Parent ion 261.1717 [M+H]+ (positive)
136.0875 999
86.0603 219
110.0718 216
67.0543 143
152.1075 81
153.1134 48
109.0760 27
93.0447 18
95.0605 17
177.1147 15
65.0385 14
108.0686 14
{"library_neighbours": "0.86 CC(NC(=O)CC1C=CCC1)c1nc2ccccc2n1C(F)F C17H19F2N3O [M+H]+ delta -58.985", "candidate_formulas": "C11H21FN4O2 (-1.7 ppm), C14H20N4O (+2.7 ppm), C13H25ClN2O (-4.3 ppm), C14H28S2 (+4.5 ppm); 8 CHNOPSFCl formulas within 10 ppm", "formula": "C14H20N4O", "fragments": "136.0875 C7H10N3+; 110.0718 C5H8N3+; 86.0603 C4H8NO+", "smiles": "Cc1ccc(NCCNC(=O)CC2C=CCC2)nn1", "instrument": "Bruker timsTOF Pro 2", "collision_energy": "40 eV", "ccs": "164.4"}
